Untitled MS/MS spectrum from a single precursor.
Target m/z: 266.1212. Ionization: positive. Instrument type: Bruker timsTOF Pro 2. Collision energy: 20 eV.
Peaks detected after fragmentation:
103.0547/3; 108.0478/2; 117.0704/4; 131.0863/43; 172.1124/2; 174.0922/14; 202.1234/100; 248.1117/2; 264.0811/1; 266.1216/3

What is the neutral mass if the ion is [M+H]+? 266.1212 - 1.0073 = 265.1139 Da.
Exam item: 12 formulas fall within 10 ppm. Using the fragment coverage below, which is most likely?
C14H19NO2S +1.0 ppm, 99%
C7H16FN7OS +6.9 ppm, 99%
C14H16FNO3 +9.4 ppm, 97%
Coverage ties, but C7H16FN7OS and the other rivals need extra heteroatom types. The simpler C14H19NO2S is right (+1.0 ppm; RDBE 6).
Product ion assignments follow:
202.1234 C13H16NO+, loss of CH4OS
174.0922 C11H12NO+, loss of C3H8OS
131.0863 C10H11+, loss of C4H9NO2S
117.0704 C9H9+, loss of C5H11NO2S
Fragments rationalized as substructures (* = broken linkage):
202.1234 *CCNC(=O)C1(c2ccccc2)CCC1
174.0922 *NC(=O)C1(c2ccccc2)CCC1
131.0863 *C1(c2ccccc2)CCC1
Answer: N-(2-methanesulfinylethyl)-1-phenylcyclobutane-1-carboxamide; C14H19NO2S; C1CC(C(=O)NCCS(C)=O)(c2ccccc2)C1
